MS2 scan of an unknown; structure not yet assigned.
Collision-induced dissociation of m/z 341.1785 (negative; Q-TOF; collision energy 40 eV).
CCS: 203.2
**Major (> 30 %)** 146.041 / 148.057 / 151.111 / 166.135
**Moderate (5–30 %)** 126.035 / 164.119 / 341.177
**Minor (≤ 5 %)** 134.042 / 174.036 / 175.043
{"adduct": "[M-H]-", "formula": "C19H23FN4O", "groups": "amide, benzene ring, indole, pyrazole, aryl fluoride", "smiles": "CC(C)CCc1cc(NC(=O)Cc2c[nH]c3ccc(F)cc23)n(C)n1", "name": "2-(5-fluoro-1H-indol-3-yl)-N-[1-methyl-3-(3-methylbutyl)-1H-pyrazol-5-yl]acetamide"}
